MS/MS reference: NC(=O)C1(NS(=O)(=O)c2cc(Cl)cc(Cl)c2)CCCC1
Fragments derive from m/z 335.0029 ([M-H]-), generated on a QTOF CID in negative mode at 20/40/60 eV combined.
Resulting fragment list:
big peaks (30-100%): m/z 159.973,223.934 [C6H4Cl2NO2S-],271.041,335.003 [C12H13Cl2N2O3S-]
mid-size peaks (5-30%): m/z 144.962 [C6H3Cl2-]
small peaks (0-5%): m/z 208.923 [C6H3Cl2O2S-],226.020
